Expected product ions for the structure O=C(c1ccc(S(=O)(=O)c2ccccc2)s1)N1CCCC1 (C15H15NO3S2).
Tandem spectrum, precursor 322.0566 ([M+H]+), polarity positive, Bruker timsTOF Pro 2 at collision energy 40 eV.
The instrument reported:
strong (>30%): 125.0063 250.9836
medium (5-30%): 97.0117 98.0614
weak (<5%): 77.0401 84.0035 322.0584
CCS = 175.8
